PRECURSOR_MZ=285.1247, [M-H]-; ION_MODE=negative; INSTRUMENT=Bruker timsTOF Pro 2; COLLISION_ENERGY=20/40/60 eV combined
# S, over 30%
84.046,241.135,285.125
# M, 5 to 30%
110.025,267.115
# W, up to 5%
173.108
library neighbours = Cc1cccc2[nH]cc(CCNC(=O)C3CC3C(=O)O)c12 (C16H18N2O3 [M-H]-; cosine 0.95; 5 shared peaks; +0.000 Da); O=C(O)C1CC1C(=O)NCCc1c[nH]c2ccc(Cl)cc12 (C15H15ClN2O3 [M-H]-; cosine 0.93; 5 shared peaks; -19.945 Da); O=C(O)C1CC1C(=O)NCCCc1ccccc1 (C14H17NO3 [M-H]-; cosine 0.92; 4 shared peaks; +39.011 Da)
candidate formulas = C16H18N2O3 (+0.8 ppm), C13H25ClF2S (-4.8 ppm), C14H17F3N2O (+9.4 ppm), C12H24ClFO4 (-9.6 ppm); 31 CHNOPSFCl formulas within 10 ppm
formula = C16H18N2O3
smiles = Cc1ccc2c(CCNC(=O)C3CC3C(=O)O)c[nH]c2c1
name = 2-{[2-(6-methyl-1H-indol-3-yl)ethyl]carbamoyl}cyclopropane-1-carboxylic acid
